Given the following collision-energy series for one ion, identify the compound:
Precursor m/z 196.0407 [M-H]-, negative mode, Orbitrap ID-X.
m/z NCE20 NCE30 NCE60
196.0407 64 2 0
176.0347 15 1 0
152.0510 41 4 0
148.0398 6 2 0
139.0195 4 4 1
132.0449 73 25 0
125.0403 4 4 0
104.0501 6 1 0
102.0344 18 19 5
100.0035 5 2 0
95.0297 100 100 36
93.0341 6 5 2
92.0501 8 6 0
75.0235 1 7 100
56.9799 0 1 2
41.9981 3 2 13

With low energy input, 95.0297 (C6H4F-) is the prominent product ion; with high energy input, 75.0235 (C6H3-) is.
formula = C9H8FNO3
smiles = C(NC(=O)c1ccccc1F)C(=O)O
